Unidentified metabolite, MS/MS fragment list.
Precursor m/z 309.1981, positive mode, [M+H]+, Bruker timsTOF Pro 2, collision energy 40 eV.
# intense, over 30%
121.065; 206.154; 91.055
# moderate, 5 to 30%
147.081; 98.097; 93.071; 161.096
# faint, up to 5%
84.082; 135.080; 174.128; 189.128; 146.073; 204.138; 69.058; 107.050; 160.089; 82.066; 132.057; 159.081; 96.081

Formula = C17H25FN2O2
Smiles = COc1ccccc1CC1CCN(C(=O)NCCCF)CC1
